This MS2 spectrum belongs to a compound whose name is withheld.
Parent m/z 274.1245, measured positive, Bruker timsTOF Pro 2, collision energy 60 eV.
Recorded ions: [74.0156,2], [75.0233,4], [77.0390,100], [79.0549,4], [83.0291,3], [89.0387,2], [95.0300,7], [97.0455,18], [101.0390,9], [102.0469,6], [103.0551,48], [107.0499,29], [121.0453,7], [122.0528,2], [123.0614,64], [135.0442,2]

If [M+H]+ is correct, the neutral compound is 274.1245 - 1.0073 = 273.1172 Da.
formula_candidates=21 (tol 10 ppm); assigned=C16H16FNO2; error=+2.6 ppm; rdbe=9
Subformula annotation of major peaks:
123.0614 C8H8F+, loss of C8H9NO2
121.0453 C8H6F+, loss of C8H11NO2
102.0469 C8H6+, loss of C8H11FNO2
101.0390 C8H5+, loss of C8H12FNO2
97.0455 C6H6F+, loss of C10H11NO2
95.0300 C6H4F+, loss of C10H13NO2
77.0390 C6H5+, loss of C10H12FNO2; phenyl
75.0233 C6H3+, loss of C10H14FNO2
Best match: c1(CNCc2cc(C)ccc2F)ccc(C(=O)O)cc1 [C16H16FNO2]
